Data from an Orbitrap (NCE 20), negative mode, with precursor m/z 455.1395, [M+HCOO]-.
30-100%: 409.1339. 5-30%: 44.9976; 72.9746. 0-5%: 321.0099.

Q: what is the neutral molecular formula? C21H22N4O3S. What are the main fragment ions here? 409.1339 C21H21N4O3S-. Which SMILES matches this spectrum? O=C(Nc1cccc(C(=O)N2CCN(c3ccccn3)CC2)c1)C1=CSCCO1. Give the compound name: N-{3-[4-(PYRIDIN-2-YL)PIPERAZINE-1-CARBONYL]PHENYL}-5,6-DIHYDRO-1,4-OXATHIINE-2-CARBOXAMIDE.
